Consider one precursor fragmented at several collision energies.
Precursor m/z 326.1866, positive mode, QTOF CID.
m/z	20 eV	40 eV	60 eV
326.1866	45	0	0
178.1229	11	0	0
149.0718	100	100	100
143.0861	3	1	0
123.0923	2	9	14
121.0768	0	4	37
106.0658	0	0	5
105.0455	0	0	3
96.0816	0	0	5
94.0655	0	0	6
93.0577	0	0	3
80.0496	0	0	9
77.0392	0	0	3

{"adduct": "[M+H]+", "formula": "C19H23N3O2", "smiles": "n1c(C)ccc(NC(=O)NCC2(c3ccccc3)CC(O)C2)c1C"}
